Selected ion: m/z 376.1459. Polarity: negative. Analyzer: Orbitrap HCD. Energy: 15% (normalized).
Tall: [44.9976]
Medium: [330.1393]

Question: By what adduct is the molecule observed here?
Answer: [M+HCOO]-
Question: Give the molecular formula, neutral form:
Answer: C16H21N5OS
Question: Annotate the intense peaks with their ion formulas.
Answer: 330.1393 C16H20N5OS-
Question: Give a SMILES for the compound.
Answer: CC(C)(C)NC(=O)CSc1nnc2n1CCN2c1ccccc1
